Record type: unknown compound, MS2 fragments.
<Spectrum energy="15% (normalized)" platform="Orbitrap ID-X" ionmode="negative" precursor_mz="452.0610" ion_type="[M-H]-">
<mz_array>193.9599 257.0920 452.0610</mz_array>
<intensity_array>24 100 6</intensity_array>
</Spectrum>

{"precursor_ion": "C22H19BrN3O3-", "formula": "C22H20BrN3O3", "rdbe": "14", "class": "Organic acids and derivatives > Carboxylic acids and derivatives", "groups": "carboxylic acid, amide, benzene ring, indole, aryl bromide", "smiles": "O=C(CCn1ccc2c(Br)cccc21)NC(Cc1c[nH]c2ccccc12)C(=O)O"}
